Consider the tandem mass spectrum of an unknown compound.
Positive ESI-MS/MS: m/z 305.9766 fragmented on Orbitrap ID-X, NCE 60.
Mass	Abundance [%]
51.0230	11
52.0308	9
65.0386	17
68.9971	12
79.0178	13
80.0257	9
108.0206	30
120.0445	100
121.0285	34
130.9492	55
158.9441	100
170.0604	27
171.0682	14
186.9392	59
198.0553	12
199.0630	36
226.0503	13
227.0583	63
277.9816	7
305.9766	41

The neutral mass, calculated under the [M+H]+ assumption, is 305.9766 - 1.0073 = 304.9693 Da.
Elemental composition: C13H8BrNO3, +1.9 ppm, RDBE 10.
Annotated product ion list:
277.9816 C12H9BrNO2+, loss of carbon monoxide (CO)
227.0583 C13H9NO3+, loss of a bromine radical (Br)
226.0503 C13H8NO3+, loss of hydrogen bromide (BrH)
199.0630 C12H9NO2+, loss of CBrO
198.0553 C12H8NO2+, loss of CHBrO
65.0386 C5H5+, loss of C8H4BrNO3
Q: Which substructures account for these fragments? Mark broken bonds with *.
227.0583 *c1cc(O)cc2nc(-c3ccc(O)cc3)oc12
226.0503 *c1cc(O)cc2nc(-c3ccc(O)cc3)oc12
Spectrum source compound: Oc1ccc(-c2nc3cc(O)cc(Br)c3o2)cc1, C13H8BrNO3.
